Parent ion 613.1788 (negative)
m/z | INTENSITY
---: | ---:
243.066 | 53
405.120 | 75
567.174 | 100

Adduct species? [M+HCOO]-. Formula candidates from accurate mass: C28H24N8O6 (-2.3 ppm), C26H32O14 (+2.4 ppm), C16H35F2N8O6PS2 (-3.6 ppm); 336 CHNOPSFCl formulas within 5 ppm. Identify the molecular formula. C26H32O14. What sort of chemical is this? Stilbene glycosides. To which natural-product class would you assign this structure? Shikimates and Phenylpropanoids / Stilbenoids. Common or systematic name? Mulberroside A. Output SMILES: OCC1OC(Oc2cc(O)cc(C=Cc3ccc(OC4OC(CO)C(O)C(O)C4O)cc3O)c2)C(O)C(O)C1O. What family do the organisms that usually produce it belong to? Moraceae. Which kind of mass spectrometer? Orbitrap ID-X. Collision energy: NCE 20%.
